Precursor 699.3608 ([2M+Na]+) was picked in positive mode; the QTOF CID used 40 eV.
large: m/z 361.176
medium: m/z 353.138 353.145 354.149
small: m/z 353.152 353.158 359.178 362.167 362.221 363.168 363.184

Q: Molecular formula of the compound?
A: C18H22N6O
